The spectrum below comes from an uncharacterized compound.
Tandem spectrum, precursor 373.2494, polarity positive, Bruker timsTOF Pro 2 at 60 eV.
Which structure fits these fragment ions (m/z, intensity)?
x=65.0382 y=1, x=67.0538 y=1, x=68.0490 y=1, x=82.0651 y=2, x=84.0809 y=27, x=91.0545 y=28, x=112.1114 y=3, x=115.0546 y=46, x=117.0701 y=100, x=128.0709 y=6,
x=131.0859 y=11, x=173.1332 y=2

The [M+H]+ assignment implies a neutral mass of 373.2494 - 1.0073 = 372.2421 Da.
Of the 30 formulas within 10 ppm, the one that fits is C22H32N2O3 (+2.2 ppm, RDBE 8).
Subformula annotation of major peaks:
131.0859 C10H11+, loss of C12H22N2O3
128.0709 C6H10NO2+, loss of C16H23NO
117.0701 C9H9+, loss of C13H24N2O3
115.0546 C9H7+, loss of C13H26N2O3
84.0809 C5H10N+, loss of C17H23NO3; tetrahydropyridinium (piperidine type)
Substructures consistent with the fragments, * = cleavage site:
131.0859 *c1ccc(C(C)(C)C)cc1
115.0546 *c1ccc(C2(*)CC2)cc1
84.0809 *C1CCN(*)CC1
This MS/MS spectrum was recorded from CCOC(=O)N1CCC(NC(=O)C2(c3ccc(C(C)(C)C)cc3)CC2)CC1, which has the formula C22H32N2O3.
